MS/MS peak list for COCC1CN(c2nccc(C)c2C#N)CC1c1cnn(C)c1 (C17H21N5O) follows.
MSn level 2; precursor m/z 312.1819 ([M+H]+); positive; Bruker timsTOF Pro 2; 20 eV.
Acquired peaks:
95.0617 <2>  121.0766 <4>  135.0924 <8>  146.0719 <29>  147.0924 <11>  167.1186 <36>  179.1183 <3>  198.1028 <4>  280.1564 <14>  312.1833 <100>
CCS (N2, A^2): 180.9
